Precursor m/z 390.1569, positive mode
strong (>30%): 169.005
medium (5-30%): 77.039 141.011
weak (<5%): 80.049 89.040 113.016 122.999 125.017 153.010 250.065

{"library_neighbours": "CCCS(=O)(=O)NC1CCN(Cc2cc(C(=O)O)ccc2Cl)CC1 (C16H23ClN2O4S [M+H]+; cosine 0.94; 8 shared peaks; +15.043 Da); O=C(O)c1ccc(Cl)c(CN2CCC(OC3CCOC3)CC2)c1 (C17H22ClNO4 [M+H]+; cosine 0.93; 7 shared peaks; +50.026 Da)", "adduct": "[M+H]+", "formula": "C20H24ClN3O3", "fragments": "169.005 C8H6ClO2+, 141.011 C7H6ClO+, 77.039 C6H5+", "diagnostic_ions": "125.017 = chlorobenzyl, 77.039 = phenyl", "smiles": "O=C(O)c1ccc(Cl)c(CN2CCC(Cc3nc(C4CCC4)no3)CC2)c1", "instrument": "Bruker timsTOF Pro 2", "collision_energy": "60 eV", "ccs": "242.4"}
